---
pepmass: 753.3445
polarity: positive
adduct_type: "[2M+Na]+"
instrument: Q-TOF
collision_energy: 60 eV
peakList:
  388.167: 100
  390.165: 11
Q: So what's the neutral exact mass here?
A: 365.1773
Q: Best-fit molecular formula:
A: C18H27N3O3S
